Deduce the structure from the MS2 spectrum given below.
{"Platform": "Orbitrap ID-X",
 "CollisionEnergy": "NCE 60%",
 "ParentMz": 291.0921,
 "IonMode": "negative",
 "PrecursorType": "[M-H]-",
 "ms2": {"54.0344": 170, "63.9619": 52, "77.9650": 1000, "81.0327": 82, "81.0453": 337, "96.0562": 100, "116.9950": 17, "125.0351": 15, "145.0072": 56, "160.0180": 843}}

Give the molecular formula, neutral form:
C13H16N4O2S
What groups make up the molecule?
primary amine, sulfonamide, benzene ring, pyrazole
Give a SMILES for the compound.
Cn1nccc1S(=O)(=O)NC1Cc2ccccc2C1N
